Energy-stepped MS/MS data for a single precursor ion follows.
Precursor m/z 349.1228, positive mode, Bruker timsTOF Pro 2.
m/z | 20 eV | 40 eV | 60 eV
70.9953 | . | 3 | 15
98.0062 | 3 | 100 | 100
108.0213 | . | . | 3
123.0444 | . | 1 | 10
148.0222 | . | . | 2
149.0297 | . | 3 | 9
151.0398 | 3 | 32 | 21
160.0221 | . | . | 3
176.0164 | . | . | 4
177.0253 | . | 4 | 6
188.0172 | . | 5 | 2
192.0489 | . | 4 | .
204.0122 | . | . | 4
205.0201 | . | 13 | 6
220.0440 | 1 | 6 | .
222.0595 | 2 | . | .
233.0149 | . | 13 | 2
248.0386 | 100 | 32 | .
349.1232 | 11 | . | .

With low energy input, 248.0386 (C12H10NO3S+) is the prominent product ion; with high energy input, 98.0062 (C4H4NS+) is.
{"adduct": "[M+H]+", "formula": "C17H20N2O4S", "smiles": "COc1cc(C(=O)NCC2CCCO2)ccc1OCc1cscn1"}
